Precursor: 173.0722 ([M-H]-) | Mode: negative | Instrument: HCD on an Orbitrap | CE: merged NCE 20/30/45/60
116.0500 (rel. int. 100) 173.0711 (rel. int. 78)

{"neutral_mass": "174.0793", "formula": "C10H10N2O", "fragments": "116.0500 C8H6N-", "class": "Indoles and derivatives", "np_class": "Alkaloids / Tryptophan alkaloids", "smiles": "CNC(=O)c1cc2ccccc2[nH]1", "name": "N-methyl-1H-indole-2-carboxamide", "reported_from": "Neosartorya pseudofischeri, Aspergillus fischeri"}
